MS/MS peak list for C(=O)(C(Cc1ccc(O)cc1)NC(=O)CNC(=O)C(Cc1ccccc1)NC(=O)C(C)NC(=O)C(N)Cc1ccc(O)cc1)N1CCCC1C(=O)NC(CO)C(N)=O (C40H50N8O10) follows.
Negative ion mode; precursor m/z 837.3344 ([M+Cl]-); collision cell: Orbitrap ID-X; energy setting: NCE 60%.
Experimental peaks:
144.0773	100
199.0873	57
250.1182	47
170.0930	36
119.0501	35
